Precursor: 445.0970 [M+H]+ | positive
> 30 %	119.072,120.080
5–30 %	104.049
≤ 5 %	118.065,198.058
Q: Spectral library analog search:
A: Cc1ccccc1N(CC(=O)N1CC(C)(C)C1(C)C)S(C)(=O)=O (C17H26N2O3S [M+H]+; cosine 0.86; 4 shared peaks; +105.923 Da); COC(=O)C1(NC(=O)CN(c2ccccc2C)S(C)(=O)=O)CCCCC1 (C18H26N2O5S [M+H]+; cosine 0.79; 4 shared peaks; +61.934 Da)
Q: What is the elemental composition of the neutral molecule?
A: C22H21ClN2O4S
Q: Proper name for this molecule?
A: N-(5-chloro-2-phenoxyphenyl)-2-[(methylsulfonyl)anilino]propanamide
Q: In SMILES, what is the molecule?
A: N(c1ccccc1)(C(C)C(=O)Nc1cc(Cl)ccc1Oc1ccccc1)S(C)(=O)=O
Q: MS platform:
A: Orbitrap ID-X
Q: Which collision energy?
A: NCE 60%
